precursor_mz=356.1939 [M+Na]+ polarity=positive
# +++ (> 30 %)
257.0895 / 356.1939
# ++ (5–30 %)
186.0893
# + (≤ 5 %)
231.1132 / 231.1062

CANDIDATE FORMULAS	C18H27N3O3 (-1.7 ppm), C11H24FN9O2 (+2.9 ppm), C14H31N5S2 (+7.8 ppm); 17 CHNOPSFCl formulas within 10 ppm
FORMULA	C18H27N3O3
SMILES	O(CC)c1ccccc1NC(C)C(=O)NC(=O)NC1CCCCC1
NAME	1-cyclohexyl-3-{2-[(2-ethoxyphenyl)amino]propanoyl}urea
INSTRUMENT	Bruker timsTOF Pro 2
COLLISION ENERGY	20 eV
CCS	198.1
